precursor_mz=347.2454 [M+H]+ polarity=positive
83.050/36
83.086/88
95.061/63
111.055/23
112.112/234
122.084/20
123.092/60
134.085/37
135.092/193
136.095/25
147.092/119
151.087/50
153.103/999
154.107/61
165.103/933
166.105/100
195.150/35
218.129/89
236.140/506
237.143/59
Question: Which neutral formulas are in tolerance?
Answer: C19H30N4O2 (+3.6 ppm), C14H31ClN8 (+6.1 ppm), C16H31F5N2 (-7.6 ppm); 15 CHNOPSFCl formulas within 10 ppm
Question: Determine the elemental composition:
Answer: C19H30N4O2
Question: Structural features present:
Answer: amide; tertiary amine; imidazole
Question: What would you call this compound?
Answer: 1-cyclohexyl-N-{[(2R,3S)-2-(1-methyl-1H-imidazol-2-yl)oxolan-3-yl]methyl}azetidine-3-carboxamide
Question: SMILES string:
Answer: Cn1ccnc1C1OCCC1CNC(=O)C1CN(C2CCCCC2)C1
Question: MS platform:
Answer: Bruker timsTOF Pro 2
Question: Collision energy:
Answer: 40 eV
Question: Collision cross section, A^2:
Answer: 189.9
